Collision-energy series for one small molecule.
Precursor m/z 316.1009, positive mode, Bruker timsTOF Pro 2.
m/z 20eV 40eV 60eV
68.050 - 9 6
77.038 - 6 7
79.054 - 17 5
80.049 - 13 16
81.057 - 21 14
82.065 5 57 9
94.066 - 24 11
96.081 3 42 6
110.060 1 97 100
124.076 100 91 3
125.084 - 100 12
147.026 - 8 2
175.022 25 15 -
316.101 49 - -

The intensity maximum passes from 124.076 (C7H10NO+) at low energy to 110.060 (C6H8NO+) at high energy.
What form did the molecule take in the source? [M+H]+. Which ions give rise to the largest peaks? 175.022 C10H7OS+, 125.084 C7H11NO+, 124.076 C7H10NO+, 110.060 C6H8NO+, 96.081 C6H10N+, 94.066 C6H8N+, 82.065 C5H8N+, 81.057 C5H7N+. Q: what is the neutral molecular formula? C17H17NO3S. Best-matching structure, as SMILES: CC(C)c1cnc(CS(=O)(=O)c2ccc3ccccc3c2)o1.
